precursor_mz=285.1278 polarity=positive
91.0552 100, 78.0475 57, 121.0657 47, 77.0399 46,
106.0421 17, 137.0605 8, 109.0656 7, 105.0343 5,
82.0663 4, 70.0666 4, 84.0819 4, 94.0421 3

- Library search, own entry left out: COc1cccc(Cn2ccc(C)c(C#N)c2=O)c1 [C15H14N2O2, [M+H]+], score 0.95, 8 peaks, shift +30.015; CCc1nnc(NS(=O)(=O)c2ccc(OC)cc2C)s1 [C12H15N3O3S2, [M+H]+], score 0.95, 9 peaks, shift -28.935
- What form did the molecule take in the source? [M+H]+
- Molecule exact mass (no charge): 284.1195
- Formula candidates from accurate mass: C18H17FO2 (-2.6 ppm), C13H20N2O3S (+3.7 ppm), C12H23Cl2FN2 (-6.0 ppm), C16H16F4 (+6.0 ppm), C10H24N2O3S2 (-8.1 ppm); 31 CHNOPSFCl formulas within 10 ppm
- Deduce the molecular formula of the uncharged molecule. C13H20N2O3S
- Annotate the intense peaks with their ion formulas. 121.0657 C8H9O+, 109.0656 C7H9O+, 106.0421 C7H6O+, 105.0343 C7H5O+, 91.0552 C7H7+, 82.0663 C5H8N+, 78.0475 C6H6+, 77.0399 C6H5+
- SMILES: C(N)C1CCCN1S(=O)(=O)c1ccc(OC)cc1C
- Instrument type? Bruker timsTOF Pro 2
- Collision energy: 60 eV
